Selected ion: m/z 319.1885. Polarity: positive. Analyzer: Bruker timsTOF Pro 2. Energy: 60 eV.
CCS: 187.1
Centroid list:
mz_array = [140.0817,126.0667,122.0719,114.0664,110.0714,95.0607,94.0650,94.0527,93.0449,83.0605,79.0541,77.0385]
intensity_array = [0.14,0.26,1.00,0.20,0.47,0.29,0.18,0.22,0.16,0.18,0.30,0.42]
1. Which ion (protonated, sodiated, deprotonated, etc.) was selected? [M+H]+
2. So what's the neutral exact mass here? 318.1804
3. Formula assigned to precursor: C15H23N6O2+
4. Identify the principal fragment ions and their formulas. 126.0667 C5H8N3O+, 122.0719 C6H8N3+, 114.0664 C4H8N3O+, 110.0714 C5H8N3+, 95.0607 C5H7N2+, 94.0527 C5H6N2+, 79.0541 C6H7+, 77.0385 C6H5+
5. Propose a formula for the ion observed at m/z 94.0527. C5H6N2+
6. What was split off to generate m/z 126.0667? C10H15N3O
7. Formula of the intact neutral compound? C15H22N6O2
8. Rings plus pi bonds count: 8
9. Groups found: alcohol, aniline nitrogen, pyrimidine
10. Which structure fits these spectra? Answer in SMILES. Cc1cc(NCC2CC(c3nn(C)c(=O)n3C)CC2O)ncn1
